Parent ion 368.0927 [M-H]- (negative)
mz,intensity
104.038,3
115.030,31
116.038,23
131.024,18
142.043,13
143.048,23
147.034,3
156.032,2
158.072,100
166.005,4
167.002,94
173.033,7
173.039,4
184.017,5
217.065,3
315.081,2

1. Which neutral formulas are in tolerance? C18H16ClN5O2 (+2.0 ppm), C12H17F6NO5 (-3.0 ppm), C12H24Cl2F3N3S (-5.5 ppm), C11H12F5N7O2 (+7.3 ppm), C15H16FN3O7 (+7.4 ppm); 122 CHNOPSFCl formulas within 10 ppm
2. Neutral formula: C18H16ClN5O2
3. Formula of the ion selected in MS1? C18H15ClN5O2-
4. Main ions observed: 167.002 C7H4ClN2O-; 158.072 C9H8N3-; 131.024 C7H3N2O-
5. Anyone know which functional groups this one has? amide, benzene ring, pyridine, pyrazole, aryl chloride
6. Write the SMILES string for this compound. CC(=O)Nc1ccc(NC(=O)c2cncc(-c3cnn(C)c3)c2)cc1Cl
7. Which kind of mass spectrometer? Bruker timsTOF Pro 2
8. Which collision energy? 60 eV
9. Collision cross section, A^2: 197.0
